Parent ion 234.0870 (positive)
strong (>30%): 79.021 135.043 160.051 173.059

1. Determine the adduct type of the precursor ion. [M+H-H2O]+
2. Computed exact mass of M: 251.0906
3. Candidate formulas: C11H13N3O4 (-1.3 ppm), C6H14ClN7O2 (+2.1 ppm), C11H19ClFNS (-3.1 ppm), C6H13F4N3O3 (+3.9 ppm), C12H14FN3S (+4.1 ppm); 6 CHNOPSFCl formulas within 5 ppm
4. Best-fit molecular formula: C11H13N3O4
5. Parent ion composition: C11H12N3O3+
6. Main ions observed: 160.051 C8H6N3O+; 135.043 C6H5N3O+
7. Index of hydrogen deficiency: 7
8. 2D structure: COc1ccc2ncc(=O)n(C(CO)CO)c2n1
9. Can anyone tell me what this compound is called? beta-lactamase-IN-1
10. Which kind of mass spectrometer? Orbitrap ID-X
11. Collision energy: NCE 60%
